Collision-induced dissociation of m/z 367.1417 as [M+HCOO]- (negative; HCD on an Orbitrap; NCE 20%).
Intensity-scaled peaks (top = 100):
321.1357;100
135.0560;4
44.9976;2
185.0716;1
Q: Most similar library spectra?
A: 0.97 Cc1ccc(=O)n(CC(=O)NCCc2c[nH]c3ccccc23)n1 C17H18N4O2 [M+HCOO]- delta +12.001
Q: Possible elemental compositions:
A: C15H27FO2S2 (-0.5 ppm), C11H23F4N2O2P (+0.5 ppm), C18H18N4O2 (+1.6 ppm), C14H26O6S (-4.7 ppm); 21 CHNOPSFCl formulas within 5 ppm
Q: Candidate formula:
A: C18H18N4O2
Q: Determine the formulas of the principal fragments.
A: 321.1357 C18H17N4O2-, 135.0560 C7H7N2O-
Q: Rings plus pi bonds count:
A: 12
Q: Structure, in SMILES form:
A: O=C(NCCn1cnc(C2CC2)cc1=O)c1ccc2cc[nH]c2c1
